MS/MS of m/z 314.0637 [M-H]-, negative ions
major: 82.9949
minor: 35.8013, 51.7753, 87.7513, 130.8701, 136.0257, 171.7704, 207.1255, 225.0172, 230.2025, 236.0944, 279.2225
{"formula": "C12H17N3O3S2", "fragments": "82.9949 C4H3S-", "smiles": "CC(C)CCc1noc(CNS(=O)(=O)c2cccs2)n1", "instrument": "Bruker timsTOF Pro 2", "collision_energy": "40 eV", "ccs": "174.8"}
